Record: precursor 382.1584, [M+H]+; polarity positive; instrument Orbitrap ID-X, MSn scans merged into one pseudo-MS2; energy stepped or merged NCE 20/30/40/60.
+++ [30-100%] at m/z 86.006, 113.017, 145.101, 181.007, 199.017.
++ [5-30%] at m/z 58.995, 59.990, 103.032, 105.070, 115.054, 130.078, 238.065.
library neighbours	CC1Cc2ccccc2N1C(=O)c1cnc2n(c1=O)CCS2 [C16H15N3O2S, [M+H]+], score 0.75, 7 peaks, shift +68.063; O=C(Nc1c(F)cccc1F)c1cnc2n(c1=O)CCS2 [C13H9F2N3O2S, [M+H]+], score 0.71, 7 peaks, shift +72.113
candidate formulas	C21H23N3O2S (+0.1 ppm), C16H24ClN7S (+2.3 ppm), C9H23F3N7O4P (+2.6 ppm), C23H24ClNO2 (+4.1 ppm), C11H24FN9OS2 (-4.7 ppm); 51 CHNOPSFCl formulas within 5 ppm
formula	C21H23N3O2S
fragments	181.007 C7H5N2O2S+, 145.101 C11H13+, 113.017 C4H5N2S+, 105.070 C8H9+, 58.995 C2H3S+
name	N-cyclopropyl-N-[3-(2-methylphenyl)cyclobutyl]-5-oxo-2H,3H,5H-[1,3]thiazolo[3,2-a]pyrimidine-6-carboxamide
smiles	Cc1ccccc1C1CC(N(C(=O)c2cnc3n(c2=O)CCS3)C2CC2)C1
